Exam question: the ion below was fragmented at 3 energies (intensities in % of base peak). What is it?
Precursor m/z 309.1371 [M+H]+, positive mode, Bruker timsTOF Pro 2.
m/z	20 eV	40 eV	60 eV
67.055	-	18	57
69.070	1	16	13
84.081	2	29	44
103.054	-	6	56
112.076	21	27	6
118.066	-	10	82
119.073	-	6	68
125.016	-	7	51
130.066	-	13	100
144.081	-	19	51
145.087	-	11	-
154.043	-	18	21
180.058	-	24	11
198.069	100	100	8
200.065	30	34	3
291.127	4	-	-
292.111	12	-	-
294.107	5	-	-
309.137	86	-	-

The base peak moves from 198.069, C10H13ClNO+, at the lowest energy to 130.066, C9H8N+, at the highest.
Fragments: 292.111 C16H19ClNO2+; 198.069 C10H13ClNO+; 180.058 C10H11ClN+; 154.043 C8H9ClN+; 145.087 C10H11N+; 144.081 C10H10N+; 130.066 C9H8N+; 125.016 C7H6Cl+
Formula: C16H21ClN2O2
Smiles: NC1CCCC1C(=O)N1CCOC(c2ccccc2Cl)C1
